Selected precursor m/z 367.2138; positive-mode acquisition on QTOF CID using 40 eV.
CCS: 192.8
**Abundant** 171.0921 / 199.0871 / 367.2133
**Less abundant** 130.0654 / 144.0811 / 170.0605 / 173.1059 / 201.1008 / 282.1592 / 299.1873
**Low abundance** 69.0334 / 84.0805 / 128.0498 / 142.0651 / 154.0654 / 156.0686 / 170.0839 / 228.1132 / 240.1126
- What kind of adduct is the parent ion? [M+H]+
- Which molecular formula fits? C21H26N4O2
- What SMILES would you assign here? C1(C(=O)NC2CCN(C(=O)c3cc(N(C)C)nc4ccccc34)CC2)CC1
